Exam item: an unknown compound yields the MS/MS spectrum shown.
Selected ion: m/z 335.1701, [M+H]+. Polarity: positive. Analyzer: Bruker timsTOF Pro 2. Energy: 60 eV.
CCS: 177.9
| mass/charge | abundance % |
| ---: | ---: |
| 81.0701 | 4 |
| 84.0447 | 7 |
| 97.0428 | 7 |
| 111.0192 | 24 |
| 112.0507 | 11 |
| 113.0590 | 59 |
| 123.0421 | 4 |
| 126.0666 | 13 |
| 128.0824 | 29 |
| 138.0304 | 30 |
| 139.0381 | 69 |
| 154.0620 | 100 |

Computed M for [M+H]+: 335.1701 - 1.0073 = 334.1628
How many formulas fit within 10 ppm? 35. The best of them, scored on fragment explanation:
C10H23N8O3P -0.7 ppm, 100%
C14H21F3N4O2 +3.5 ppm, 100%
C14H27N2O5P -8.8 ppm, 100%
Tie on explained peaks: C14H21F3N4O2 vs C10H23N8O3P. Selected C14H21F3N4O2 at +3.5 ppm, RDBE 5.
Candidate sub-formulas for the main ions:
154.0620 C6H8N3O2+, loss of C8H14F3N
138.0304 C5H4N3O2+, loss of C9H18F3N
128.0824 C5H10N3O+, loss of C9H12F3NO
126.0666 C5H8N3O+, loss of C9H14F3NO
112.0507 C4H6N3O+, loss of C10H16F3NO
We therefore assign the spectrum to COc1cc(NC(=O)NC2CCCCC2CC(F)(F)F)nn1C, a compound of formula C14H21F3N4O2.
